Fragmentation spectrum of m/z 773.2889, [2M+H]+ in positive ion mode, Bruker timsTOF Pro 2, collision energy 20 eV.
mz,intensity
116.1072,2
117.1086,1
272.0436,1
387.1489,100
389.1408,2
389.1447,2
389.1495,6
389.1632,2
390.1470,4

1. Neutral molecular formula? C19H22N4O3S
2. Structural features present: lactam; urea; benzene ring; thiazole
3. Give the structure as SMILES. C(NC(=O)Nc1nc(-c2ccc3c(c2)CCC(=O)N3)cs1)C1(CC)COC1
4. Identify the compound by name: 3-[(3-ethyloxetan-3-yl)methyl]-1-[4-(2-oxo-1,2,3,4-tetrahydroquinolin-6-yl)-1,3-thiazol-2-yl]urea
